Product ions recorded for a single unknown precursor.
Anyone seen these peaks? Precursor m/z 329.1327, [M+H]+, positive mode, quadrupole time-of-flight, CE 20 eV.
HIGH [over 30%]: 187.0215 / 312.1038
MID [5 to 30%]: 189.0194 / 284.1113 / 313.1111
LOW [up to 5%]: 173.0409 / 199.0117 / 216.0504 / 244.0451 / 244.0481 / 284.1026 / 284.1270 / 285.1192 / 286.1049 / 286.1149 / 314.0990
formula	C18H20N2O2S
rdbe	10
smiles	C(=O)(c1cc(-c2ccccc2)cs1)N(CC(N)=O)C1CCCC1
